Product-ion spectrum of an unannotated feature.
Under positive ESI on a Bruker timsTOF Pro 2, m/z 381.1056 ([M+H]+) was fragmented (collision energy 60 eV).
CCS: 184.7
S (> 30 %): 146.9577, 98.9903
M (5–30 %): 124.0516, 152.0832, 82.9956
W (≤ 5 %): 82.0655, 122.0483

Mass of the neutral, [M+H]+ basis: 381.1056 - 1.0073 = 380.0983 Da
Formula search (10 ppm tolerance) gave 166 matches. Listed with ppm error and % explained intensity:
C9H17F4N6O4P -0.5 ppm, 100%
C13H21FN4O4S2 -1.3 ppm, 100%
C16H20N4O3S2 +1.7 ppm, 100%
Rather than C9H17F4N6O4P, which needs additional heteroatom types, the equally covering C16H20N4O3S2 is selected (+1.7 ppm, RDBE 9).
So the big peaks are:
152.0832 C7H10N3O+, loss of C9H11NO2S2
146.9577 C4H3O2S2+, loss of C12H18N4O
124.0516 C5H6N3O+, loss of C11H15NO2S2
82.9956 C4H3S+, loss of C12H18N4O3S
82.0655 C5H8N+, loss of C11H13N3O3S2
Everything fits O=c1cc(N2CCC2)cnn1C1CCCN(S(=O)(=O)c2cccs2)C1, a C16H20N4O3S2 molecule.
